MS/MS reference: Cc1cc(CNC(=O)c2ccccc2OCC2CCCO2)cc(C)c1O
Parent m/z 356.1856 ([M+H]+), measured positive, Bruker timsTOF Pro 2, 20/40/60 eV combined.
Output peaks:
> 83.050 167
> 87.045 46
> 91.055 64
> 105.070 23
> 121.029 23
> 123.045 53
> 135.081 1000
> 159.045 28
> 177.092 22
> 187.077 69
> 205.087 622
> 222.113 421
